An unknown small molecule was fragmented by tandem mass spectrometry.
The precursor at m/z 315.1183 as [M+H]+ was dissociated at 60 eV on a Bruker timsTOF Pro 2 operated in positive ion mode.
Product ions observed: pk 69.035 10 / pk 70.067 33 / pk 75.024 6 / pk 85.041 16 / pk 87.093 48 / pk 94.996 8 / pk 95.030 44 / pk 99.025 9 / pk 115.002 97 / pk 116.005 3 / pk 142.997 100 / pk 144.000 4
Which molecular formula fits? C14H19FN2O3S. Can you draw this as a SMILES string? CC(CC(=O)N1CCC(N)C1)S(=O)(=O)c1ccc(F)cc1.
